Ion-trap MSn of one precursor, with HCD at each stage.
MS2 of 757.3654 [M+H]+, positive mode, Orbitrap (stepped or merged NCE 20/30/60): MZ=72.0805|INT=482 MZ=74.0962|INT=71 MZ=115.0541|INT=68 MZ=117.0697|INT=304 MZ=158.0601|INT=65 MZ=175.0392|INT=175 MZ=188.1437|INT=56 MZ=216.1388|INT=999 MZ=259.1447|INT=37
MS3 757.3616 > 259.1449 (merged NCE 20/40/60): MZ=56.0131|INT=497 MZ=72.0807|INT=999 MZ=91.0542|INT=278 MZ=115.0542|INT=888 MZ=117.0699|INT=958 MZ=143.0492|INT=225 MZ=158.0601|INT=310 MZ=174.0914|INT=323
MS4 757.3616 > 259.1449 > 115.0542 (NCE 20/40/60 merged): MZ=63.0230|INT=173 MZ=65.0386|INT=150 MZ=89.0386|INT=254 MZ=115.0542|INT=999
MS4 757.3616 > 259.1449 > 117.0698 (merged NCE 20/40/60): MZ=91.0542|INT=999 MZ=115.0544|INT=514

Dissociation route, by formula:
C42H53N4O7S+ -(C27H34N2O5S)-> C15H19N2O2+ -(C6H12N2O2)-> C9H7+
C42H53N4O7S+ -(C27H34N2O5S)-> C15H19N2O2+ -(C6H10N2O2)-> C9H9+
{"formula": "C42H52N4O7S", "smiles": "COc1ccc2cc(S(=O)(=O)NC(CC(=O)NC(Cc3ccc(CN4C(C)CCCC4C)cc3)C(=O)N(C)C(C)C)c3ccc4c(c3)OCO4)ccc2c1"}
